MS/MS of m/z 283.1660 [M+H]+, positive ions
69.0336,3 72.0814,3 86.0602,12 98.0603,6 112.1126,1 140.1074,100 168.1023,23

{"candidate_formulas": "C14H22N2O4 (+2.7 ppm), C13H27ClO4 (-3.8 ppm), C12H27FN2S2 (-4.4 ppm), C14H23ClN4 (-8.5 ppm); 18 CHNOPSFCl formulas within 10 ppm", "formula": "C14H22N2O4", "precursor_ion": "C14H23N2O4+", "diagnostic_ions": "72.0814 = valine immonium", "rdbe": "5", "smiles": "C(=O)(O)C1CCN(C(=O)C(C(C)C)N2CCCC2=O)C1", "instrument": "Bruker timsTOF Pro 2", "collision_energy": "stepped 20/40/60 eV", "ccs": "161.5"}
